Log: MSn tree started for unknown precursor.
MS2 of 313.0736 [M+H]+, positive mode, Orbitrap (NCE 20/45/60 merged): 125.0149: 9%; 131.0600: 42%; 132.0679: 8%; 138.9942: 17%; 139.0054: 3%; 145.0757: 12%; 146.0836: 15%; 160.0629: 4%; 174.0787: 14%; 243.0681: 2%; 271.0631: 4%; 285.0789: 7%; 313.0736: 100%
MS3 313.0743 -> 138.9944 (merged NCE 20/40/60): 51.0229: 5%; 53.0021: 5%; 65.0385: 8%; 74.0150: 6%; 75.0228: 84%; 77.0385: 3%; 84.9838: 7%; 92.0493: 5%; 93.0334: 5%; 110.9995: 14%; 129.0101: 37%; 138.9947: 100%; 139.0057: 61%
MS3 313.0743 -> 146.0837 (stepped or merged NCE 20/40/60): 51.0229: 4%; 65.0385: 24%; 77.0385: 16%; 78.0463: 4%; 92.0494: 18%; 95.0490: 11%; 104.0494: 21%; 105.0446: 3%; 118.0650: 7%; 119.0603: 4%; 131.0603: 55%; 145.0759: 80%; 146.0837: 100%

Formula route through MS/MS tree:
C17H14ClN2O2+ -(C10H10N2O)-> C7H4ClO+
C17H14ClN2O2+ -(C8H4ClO2)-> C9H10N2+
So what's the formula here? C17H13ClN2O2
Output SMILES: Clc1ccc(C(=O)Cn2c(=O)c(C)nc3ccccc32)cc1
